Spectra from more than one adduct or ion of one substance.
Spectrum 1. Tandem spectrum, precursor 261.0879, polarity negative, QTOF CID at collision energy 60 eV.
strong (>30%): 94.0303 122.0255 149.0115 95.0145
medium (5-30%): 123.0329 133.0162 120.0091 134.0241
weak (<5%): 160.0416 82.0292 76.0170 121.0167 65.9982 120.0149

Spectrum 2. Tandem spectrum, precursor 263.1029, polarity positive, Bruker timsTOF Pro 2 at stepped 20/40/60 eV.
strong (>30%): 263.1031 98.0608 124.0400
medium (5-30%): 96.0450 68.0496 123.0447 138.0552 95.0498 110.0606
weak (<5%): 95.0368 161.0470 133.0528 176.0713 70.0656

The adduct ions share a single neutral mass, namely 262.0952 from 261.0879 as [M-H]-; 262.0956 from 263.1029 as [M+H]+.
1. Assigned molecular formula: C13H14N2O4
2. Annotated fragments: from the [M-H]- precursor, 149.0115 C7H3NO3-, 123.0329 C6H5NO2-, 122.0255 C6H4NO2-, 95.0145 C5H3O2-, 94.0303 C5H4NO-
3. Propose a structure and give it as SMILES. n1c(C)oc(C(=O)Nc2cc(OC)ccc2O)c1C
4. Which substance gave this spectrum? N-(2-hydroxy-5-methoxyphenyl)-2,4-dimethyl-1,3-oxazole-5-carboxamide
